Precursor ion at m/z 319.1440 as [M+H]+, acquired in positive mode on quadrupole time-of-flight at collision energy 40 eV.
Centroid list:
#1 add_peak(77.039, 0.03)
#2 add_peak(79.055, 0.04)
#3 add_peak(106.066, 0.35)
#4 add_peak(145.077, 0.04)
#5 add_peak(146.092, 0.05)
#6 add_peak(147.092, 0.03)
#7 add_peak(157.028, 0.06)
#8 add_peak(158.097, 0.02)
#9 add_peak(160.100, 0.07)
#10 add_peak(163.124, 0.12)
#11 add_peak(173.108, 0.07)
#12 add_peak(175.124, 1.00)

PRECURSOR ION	C15H20ClN6+
FRAGMENTS	175.124 C11H15N2+; 173.108 C11H13N2+; 163.124 C10H15N2+; 160.100 C10H12N2+; 157.028 C5H6ClN4+; 147.092 C9H11N2+; 145.077 C9H9N2+; 106.066 C7H8N+
FORMULA	C15H19ClN6
GROUPS	aniline nitrogen; pyridine; pyrrolidine; pyrimidine; aryl chloride
SMILES	Cc1ccc(CNc2ncnc(N)c2Cl)c(N2CCCC2)n1
